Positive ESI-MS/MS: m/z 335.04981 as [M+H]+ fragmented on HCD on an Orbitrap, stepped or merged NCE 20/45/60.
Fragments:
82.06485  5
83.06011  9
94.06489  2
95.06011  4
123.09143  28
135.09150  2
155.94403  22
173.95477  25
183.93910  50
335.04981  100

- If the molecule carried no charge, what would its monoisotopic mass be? 334.0429
- Write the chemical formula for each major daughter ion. 183.93910 C6H3BrNO+, 155.94403 C5H3BrN+, 123.09143 C7H11N2+, 83.06011 C4H7N2+, 82.06485 C5H8N+
- What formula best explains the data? C14H15BrN4O
- Predicted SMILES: Cc1nccn1CC1CN(C(=O)c2cncc(Br)c2)C1
